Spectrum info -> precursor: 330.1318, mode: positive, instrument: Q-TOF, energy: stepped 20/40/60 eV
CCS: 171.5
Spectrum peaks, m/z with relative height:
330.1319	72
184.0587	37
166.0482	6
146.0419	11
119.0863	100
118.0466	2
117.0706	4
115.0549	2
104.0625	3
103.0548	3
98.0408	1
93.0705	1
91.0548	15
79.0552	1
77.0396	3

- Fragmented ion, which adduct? [M+H]+
- Neutral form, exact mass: 329.1239
- Which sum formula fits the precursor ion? C16H19F3NO3+
- Propose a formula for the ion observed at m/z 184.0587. C6H9F3NO2+
- Loss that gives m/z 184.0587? C10H10O
- Molecular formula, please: C16H18F3NO3
- Total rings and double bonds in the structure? 7
- Structure, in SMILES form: FC(F)(F)C1(C(=O)O)CCN(C(=O)Cc2cc(C)ccc2C)C1
